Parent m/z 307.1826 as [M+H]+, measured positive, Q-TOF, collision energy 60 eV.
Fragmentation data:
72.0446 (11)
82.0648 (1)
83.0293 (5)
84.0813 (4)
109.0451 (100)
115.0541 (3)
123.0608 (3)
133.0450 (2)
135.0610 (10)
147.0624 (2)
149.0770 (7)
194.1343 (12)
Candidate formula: C17H23FN2O2
Structure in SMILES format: CC(=O)NCCC(=O)N1CCC(Cc2ccc(F)cc2)CC1
